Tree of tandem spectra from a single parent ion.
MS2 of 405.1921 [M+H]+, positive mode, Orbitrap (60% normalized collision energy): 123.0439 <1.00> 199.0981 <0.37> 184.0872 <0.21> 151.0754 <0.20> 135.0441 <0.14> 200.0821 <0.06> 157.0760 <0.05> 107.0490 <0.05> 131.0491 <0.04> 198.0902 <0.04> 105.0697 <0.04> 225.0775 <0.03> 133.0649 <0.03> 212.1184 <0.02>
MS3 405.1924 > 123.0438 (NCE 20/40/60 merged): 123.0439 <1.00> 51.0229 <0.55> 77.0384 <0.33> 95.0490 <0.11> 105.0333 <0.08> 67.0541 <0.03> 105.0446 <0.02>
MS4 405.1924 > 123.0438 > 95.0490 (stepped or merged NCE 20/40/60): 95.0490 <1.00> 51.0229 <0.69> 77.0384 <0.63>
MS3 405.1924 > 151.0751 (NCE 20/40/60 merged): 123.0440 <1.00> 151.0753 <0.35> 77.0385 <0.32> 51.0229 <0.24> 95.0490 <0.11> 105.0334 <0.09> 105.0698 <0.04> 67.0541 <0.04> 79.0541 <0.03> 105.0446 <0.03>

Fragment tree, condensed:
C23H25N4O3+ -(C14H14N4O)-> C9H11O2+
1. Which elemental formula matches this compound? C23H24N4O3
2. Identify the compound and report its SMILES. c1(-c2cccc(-c3ccnn3C)c2)noc(Cc2ccc(OCC)c(OCC)c2)n1
3. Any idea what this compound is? 5-[(3,4-DIETHOXYPHENYL)METHYL]-3-[3-(1-METHYL-1H-PYRAZOL-5-YL)PHENYL]-1,2,4-OXADIAZOLE
